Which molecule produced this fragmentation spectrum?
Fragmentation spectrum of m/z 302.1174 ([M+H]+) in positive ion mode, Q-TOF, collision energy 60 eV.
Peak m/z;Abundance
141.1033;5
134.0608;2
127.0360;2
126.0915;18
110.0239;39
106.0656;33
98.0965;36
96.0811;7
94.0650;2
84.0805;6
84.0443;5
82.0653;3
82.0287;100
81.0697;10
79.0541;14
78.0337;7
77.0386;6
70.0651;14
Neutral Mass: 301.1096
Precursor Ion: C12H20N3O4S+
Formula: C12H19N3O4S
Groups: amide, sulfonamide, piperidine
Smiles: Cc1cc(C(=O)N2CCCCC2CNS(C)(=O)=O)on1
